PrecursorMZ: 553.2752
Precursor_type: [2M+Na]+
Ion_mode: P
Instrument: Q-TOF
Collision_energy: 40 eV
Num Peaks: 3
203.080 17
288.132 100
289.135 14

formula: C13H19N3O3
groups: carboxylic acid; amide; pyrazole
smiles: CN(CCC(=O)O)C(=O)c1ccn(C2CCCC2)n1
